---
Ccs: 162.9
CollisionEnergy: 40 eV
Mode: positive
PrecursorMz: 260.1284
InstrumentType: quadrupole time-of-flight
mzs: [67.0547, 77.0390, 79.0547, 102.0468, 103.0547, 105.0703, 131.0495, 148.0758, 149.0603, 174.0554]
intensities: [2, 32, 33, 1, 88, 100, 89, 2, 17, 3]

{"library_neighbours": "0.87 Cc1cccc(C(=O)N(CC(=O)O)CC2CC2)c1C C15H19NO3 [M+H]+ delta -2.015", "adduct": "[M+H]+", "candidate_formulas": "C15H17NO3 (+1.1 ppm), C12H18FNO4 (-3.3 ppm), C10H17F4NO2 (+6.1 ppm), C9H19F2NO5 (-7.7 ppm); 13 CHNOPSFCl formulas within 10 ppm", "formula": "C15H17NO3", "fragments": "131.0495 C9H7O+; 105.0703 C8H9+; 103.0547 C8H7+; 79.0547 C6H7+; 77.0390 C6H5+", "groups": "carboxylic acid, amide, benzene ring", "smiles": "O=C(O)c1ccc(CCNC(=O)C2CC=CC2)cc1"}
